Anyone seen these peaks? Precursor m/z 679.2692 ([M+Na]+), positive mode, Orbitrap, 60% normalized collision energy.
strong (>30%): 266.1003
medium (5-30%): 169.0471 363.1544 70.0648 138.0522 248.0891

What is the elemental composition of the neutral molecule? C30H44N2O14
Main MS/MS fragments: 363.1544 C18H23N2O6+, 266.1003 C11H17NNaO5+, 169.0471 C6H10NaO4+
Hallmark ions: 70.0648 = pyrrolinium (proline/pyrrolidine immonium)
Which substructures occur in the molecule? ester, amide, pyrrolidine
Known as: amyloid P-IN-1
Assigned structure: O=C(OCOC(=O)C1CCCN1C(=O)CCCCC(=O)N1CCCC1C(=O)OCOC(=O)OC1CCOCC1)OC1CCOCC1
